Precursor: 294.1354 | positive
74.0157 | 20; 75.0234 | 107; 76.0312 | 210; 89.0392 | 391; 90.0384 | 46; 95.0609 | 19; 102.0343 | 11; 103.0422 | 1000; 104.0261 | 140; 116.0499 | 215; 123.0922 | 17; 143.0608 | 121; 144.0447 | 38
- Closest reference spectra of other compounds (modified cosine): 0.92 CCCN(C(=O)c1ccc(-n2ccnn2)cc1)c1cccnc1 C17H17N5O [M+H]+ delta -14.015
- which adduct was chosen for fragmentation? [M+H]+
- Formulas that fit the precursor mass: C16H15N5O (+1.6 ppm), C13H16FN5O2 (-2.3 ppm), C16H23NS2 (+3.2 ppm), C14H20N3O2P (-4.1 ppm); 22 CHNOPSFCl formulas within 10 ppm
- What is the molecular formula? C16H15N5O
- The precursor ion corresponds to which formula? C16H16N5O+
- Structure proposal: CCN(C(=O)c1ccc(-n2ccnn2)cc1)c1ccncc1
- MS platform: Bruker timsTOF Pro 2
- Collision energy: 60 eV
- CCS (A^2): 175.8
